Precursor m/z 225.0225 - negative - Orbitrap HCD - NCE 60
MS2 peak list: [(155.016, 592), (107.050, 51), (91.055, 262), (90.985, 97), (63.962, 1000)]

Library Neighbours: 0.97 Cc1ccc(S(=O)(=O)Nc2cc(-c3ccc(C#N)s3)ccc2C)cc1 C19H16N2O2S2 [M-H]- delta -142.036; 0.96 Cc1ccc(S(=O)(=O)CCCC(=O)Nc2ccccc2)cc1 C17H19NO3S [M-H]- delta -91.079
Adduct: [M-H]-
Formula: C10H10O4S
Smiles: Cc1ccc2c(c1)CC(C(=O)O)S2(=O)=O
